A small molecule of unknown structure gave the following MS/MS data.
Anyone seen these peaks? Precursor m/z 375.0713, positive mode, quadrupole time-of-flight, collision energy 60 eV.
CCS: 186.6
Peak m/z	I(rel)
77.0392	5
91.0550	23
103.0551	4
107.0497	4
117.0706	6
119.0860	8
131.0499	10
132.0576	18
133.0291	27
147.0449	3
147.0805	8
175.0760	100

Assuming [M+H]+, what neutral mass results? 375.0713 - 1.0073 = 374.0640 Da.
The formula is C18H19BrN2O2 (+2.8 ppm, RDBE 10).
Key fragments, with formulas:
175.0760 C11H11O2+, loss of C7H9BrN2
147.0805 C10H11O+, loss of C8H9BrN2O
133.0291 C8H5O2+, loss of C10H15BrN2
132.0576 C9H8O+, loss of C9H12BrN2O
131.0499 C9H7O+, loss of C9H13BrN2O
119.0860 C9H11+, loss of C9H9BrN2O2
117.0706 C9H9+, loss of C9H11BrN2O2
91.0550 C7H7+, loss of C11H13BrN2O2
77.0392 C6H5+, loss of C12H15BrN2O2; phenyl
Output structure CC(NC(=O)c1ccc2c(c1)C(C)(C)CO2)c1ccc(Br)cn1, formula C18H19BrN2O2.
